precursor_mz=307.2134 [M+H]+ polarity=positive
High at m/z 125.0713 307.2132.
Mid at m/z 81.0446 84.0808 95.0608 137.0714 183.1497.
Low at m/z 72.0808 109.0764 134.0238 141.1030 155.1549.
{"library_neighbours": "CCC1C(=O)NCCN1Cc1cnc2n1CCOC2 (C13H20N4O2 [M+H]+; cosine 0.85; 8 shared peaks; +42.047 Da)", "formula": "C16H26N4O2", "smiles": "CC(C)N1C(=O)CN(Cc2cnc3n2CCOC3)CC1(C)C", "instrument": "Bruker timsTOF Pro 2", "collision_energy": "20/40/60 eV combined", "ccs": "178.4"}
